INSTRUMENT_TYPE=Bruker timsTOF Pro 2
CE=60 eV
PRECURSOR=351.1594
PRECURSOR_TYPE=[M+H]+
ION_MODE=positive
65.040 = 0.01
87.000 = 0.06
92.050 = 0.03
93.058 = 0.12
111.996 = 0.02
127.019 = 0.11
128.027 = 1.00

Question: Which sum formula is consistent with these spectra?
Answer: C17H23ClN4O2
Question: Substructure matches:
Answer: amide, imidazole, aryl chloride
Question: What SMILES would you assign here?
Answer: CCn1ccnc1C1OCCC1C(=O)N(C)Cc1cc(Cl)cn1C
